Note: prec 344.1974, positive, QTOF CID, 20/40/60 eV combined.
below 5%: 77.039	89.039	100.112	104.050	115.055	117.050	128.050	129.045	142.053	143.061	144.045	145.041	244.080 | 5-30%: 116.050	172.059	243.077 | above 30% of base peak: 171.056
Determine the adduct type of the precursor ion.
[M+H]+
Elemental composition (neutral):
C19H25N3O3
Indicative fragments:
77.039 = phenyl
Rings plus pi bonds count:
9
What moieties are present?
ester; amide; benzene ring; pyrazole
Molecular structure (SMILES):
CC(OC(=O)c1cnn(-c2ccccc2)c1)C(=O)N(C(C)C)C(C)C
